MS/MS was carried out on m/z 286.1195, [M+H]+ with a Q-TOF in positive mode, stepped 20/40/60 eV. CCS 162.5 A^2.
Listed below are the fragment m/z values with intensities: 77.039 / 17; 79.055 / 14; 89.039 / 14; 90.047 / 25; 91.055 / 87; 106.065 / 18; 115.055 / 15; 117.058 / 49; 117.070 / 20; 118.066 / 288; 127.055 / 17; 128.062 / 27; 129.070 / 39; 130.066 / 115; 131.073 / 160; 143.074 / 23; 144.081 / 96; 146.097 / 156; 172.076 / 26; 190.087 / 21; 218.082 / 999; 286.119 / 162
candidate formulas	C15H15N3O3 (+3.1 ppm), C13H12FN7 (-5.6 ppm), C7H20ClN7OS (-5.7 ppm), C10H24ClN3S2 (+7.7 ppm); 28 CHNOPSFCl formulas within 10 ppm
formula	C15H15N3O3
fragments	218.082 C12H12NO3+; 146.097 C10H12N+; 131.073 C9H9N+; 130.066 C9H8N+; 118.066 C8H8N+
groups	carboxylic acid, lactam, benzene ring, pyrazole
smiles	C1C(C(=O)O)CC(=O)N1c1cccc(Cn2cccn2)c1
